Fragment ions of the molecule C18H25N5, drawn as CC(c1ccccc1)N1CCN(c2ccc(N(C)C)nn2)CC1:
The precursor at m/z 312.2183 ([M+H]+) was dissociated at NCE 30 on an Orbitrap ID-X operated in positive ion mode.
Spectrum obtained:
large, above 30% of base peak: 105.0696 [C8H9+]; 165.1133 [C8H13N4+]; 208.1555 [C10H18N5+]; 312.2178 [C18H26N5+]
medium, 5-30%: 124.0867 [C6H10N3+]; 138.0898 [C6H10N4+]; 139.0976 [C6H11N4+]; 206.1398 [C10H16N5+]; 207.1477 [C10H17N5+]
small, below 5%: 84.0679 [C4H8N2+]; 149.0945 [C8H11N3+]; 151.0976 [C7H11N4+]
